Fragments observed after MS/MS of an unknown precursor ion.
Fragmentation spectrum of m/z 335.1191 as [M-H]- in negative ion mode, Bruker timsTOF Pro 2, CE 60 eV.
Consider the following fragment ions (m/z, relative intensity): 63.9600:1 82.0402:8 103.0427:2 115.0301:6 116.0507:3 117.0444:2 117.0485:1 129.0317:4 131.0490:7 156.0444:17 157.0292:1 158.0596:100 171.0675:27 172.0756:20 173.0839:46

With [M-H]- as the ion type, we get M = 335.1191 + 1.0073 = 336.1264.
Elemental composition C15H20N4O3S (+2.3 ppm, RDBE 8), picked from 66 formulas within 10 ppm.
Main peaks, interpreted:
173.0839 C9H9N4-, loss of C6H10O3S
171.0675 C9H7N4-, loss of C6H12O3S
82.0402 C3H4N3-, loss of C12H15NO3S
Answer: C15H20N4O3S, Cn1cnc(-c2cccc(NS(=O)(=O)CC3CCCCO3)c2)n1
